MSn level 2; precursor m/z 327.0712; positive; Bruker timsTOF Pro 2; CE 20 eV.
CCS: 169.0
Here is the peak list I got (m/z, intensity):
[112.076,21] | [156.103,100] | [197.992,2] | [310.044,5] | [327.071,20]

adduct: [M+H]+
formula: C14H19BrN2O2
fragments: 310.044 C14H17BrNO2+; 156.103 C8H14NO2+; 112.076 C6H10NO+
groups: amide; aniline nitrogen; benzene ring; aryl bromide
smiles: CC1OCCC1C(=O)NCCNc1cccc(Br)c1
name: N-{2-[(3-bromophenyl)amino]ethyl}-2-methyloxolane-3-carboxamide
